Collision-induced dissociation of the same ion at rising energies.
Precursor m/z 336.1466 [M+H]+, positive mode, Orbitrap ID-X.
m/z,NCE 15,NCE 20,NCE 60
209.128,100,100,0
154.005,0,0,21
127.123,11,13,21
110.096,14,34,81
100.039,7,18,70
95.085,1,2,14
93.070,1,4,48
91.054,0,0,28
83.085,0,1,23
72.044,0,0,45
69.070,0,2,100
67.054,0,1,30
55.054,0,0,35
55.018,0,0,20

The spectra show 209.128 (C11H17N2O2+) as the strongest signal at low energy, with 69.070 (C5H9+) taking its place at high energy.
Which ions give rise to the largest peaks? 209.128 C11H17N2O2+, 154.005 C7H5ClNO+, 127.123 C7H15N2+, 110.096 C7H12N+, 100.039 C4H6NO2+, 95.085 C7H11+, 93.070 C7H9+, 91.054 C7H7+. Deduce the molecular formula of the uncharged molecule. C17H22ClN3O2. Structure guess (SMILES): CCC1CCCC1=NNC(=O)CCC(=O)Nc1ccccc1Cl.
